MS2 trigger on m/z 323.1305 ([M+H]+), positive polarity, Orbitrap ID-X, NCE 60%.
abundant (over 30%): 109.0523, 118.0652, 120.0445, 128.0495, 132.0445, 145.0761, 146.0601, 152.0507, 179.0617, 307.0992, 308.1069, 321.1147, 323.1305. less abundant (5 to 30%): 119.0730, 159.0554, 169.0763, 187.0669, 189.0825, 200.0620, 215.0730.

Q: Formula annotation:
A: C18H15FN4O
Q: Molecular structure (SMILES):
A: c1cc(O)ccc1Nc1nc(N2CCc3ccccc32)ncc1F
